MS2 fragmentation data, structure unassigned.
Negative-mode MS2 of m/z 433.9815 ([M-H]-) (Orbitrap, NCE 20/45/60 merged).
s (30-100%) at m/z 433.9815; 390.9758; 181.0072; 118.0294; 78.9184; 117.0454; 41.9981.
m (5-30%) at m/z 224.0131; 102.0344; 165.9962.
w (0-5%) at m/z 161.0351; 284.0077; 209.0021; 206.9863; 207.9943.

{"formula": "C17H14BrN3O4S", "smiles": "Cc1cc(Br)ccc1CC(=O)NS(=O)(=O)c1cccc(-c2nnco2)c1"}
